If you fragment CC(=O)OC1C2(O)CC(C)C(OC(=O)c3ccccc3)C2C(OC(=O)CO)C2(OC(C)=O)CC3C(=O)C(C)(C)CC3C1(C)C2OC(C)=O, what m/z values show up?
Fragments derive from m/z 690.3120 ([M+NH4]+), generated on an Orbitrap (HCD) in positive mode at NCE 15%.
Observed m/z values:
	mz = 295.1697 relInt = 1.00
	mz = 355.1909 relInt = 0.96
	mz = 613.2651 relInt = 0.90 annotation = C33H41O11+
	mz = 313.1803 relInt = 0.36
	mz = 277.1591 relInt = 0.27
	mz = 267.1744 relInt = 0.20
	mz = 337.1804 relInt = 0.16
	mz = 397.2015 relInt = 0.13 annotation = C24H29O5+
